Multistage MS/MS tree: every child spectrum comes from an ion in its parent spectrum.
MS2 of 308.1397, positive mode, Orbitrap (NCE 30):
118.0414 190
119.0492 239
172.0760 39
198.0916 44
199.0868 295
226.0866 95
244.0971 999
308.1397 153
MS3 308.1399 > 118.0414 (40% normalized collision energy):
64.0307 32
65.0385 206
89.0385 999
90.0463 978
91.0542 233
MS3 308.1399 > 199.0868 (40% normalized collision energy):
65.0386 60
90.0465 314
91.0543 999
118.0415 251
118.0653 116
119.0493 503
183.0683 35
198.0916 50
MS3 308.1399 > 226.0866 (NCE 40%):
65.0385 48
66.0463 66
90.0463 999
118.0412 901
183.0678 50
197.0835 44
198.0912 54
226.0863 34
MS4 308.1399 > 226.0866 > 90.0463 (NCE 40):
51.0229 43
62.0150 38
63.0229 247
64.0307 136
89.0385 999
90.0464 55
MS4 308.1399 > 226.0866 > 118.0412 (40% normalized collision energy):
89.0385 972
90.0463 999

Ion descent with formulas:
C18H18N3O2+ -(C10H12N3O)-> C8H6O+
C18H18N3O2+ -(C6H7NO)-> C12H11N2O+
C18H18N3O2+ -(C4H6N2)-> C14H12NO2+ -(C7H6NO2)-> C7H6+
C18H18N3O2+ -(C4H6N2)-> C14H12NO2+ -(C6H6NO)-> C8H6O+
{"adduct": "[M+H]+", "formula": "C18H17N3O2", "smiles": "Cc1ccc(OCc2cccc(C(=O)N3CC(C#N)C3)c2)cn1"}
